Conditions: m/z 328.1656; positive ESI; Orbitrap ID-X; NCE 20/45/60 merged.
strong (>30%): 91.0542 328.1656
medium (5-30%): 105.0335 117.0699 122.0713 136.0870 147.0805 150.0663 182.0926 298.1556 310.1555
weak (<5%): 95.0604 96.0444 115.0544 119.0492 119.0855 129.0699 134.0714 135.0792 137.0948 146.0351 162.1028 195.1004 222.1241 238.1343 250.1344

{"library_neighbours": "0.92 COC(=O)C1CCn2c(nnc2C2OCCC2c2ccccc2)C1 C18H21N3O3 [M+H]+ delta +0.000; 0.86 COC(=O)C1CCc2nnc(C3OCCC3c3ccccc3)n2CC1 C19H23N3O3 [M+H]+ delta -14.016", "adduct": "[M+H]+", "neutral_mass": "327.1583", "formula": "C18H21N3O3", "fragments": "298.1556 C17H20N3O2+, 182.0926 C8H12N3O2+, 147.0805 C10H11O+, 122.0713 C6H8N3+, 91.0542 C7H7+", "smiles": "c1ccccc1C1CCOC1c1nnc2n1CC(C(=O)OC)CC2"}
